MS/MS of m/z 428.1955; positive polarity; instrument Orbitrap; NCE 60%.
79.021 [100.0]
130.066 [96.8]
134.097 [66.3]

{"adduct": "[M+Na]+", "candidate_formulas": "C21H28FN3O4 (-0.3 ppm), C14H25F2N9O3 (+3.5 ppm), C12H27F4N9S (+4.1 ppm), C20H33ClFNO4 (-4.8 ppm); 42 CHNOPSFCl formulas within 5 ppm", "formula": "C21H28FN3O4", "rdbe": "9", "smiles": "CC1CC(C)CC2(C1)NC(=O)N(CC(=O)NC(C)C(O)c1ccc(F)cc1)C2=O"}
